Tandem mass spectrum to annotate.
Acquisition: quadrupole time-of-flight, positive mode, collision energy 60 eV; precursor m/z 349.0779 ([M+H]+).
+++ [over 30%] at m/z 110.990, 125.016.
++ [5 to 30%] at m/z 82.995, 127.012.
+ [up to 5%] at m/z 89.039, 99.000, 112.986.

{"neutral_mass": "348.0699", "precursor_ion": "C17H18ClN2O2S+", "fragments": "125.016 C7H6Cl+, 110.990 C5H3OS+, 89.039 C7H5+, 82.995 C4H3S+", "diagnostic_ions": "125.016 = chlorobenzyl", "formula": "C17H17ClN2O2S", "rdbe": "10", "groups": "amide; benzene ring; piperazine; thiophene; aryl chloride", "smiles": "O=C(Cc1ccc(Cl)cc1)N1CCN(C(=O)c2ccsc2)CC1"}
